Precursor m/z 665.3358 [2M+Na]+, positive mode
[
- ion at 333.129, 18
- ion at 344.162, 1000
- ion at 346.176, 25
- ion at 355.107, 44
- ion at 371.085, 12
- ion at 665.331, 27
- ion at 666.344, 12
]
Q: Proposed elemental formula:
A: C21H23NO2
Q: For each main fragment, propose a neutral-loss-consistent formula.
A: 344.162 C21H23NNaO2+
Q: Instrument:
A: Bruker timsTOF Pro 2
Q: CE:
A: 20 eV
Q: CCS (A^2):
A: 259.1
